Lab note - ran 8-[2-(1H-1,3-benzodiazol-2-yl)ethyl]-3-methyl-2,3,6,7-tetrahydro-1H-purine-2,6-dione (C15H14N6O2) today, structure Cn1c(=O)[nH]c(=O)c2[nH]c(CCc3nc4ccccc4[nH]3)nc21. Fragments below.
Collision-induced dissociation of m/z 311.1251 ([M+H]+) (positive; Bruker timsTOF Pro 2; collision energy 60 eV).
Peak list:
high (above 30% of base peak) at m/z 132.069 [C8H8N2+]	131.061 [C8H7N2+]	145.076 [C9H9N2+].
mid (5-30%) at m/z 92.050	104.049	170.070.
low (below 5%) at m/z 108.057	182.066	156.064	135.043	121.036	172.084	119.058	120.062	109.062.
CCS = 199.4
